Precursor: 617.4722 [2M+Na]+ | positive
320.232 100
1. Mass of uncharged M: 297.2416
2. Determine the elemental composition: C16H31N3O2
3. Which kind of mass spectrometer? Bruker timsTOF Pro 2
4. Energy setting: 20 eV
5. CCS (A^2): 260.1
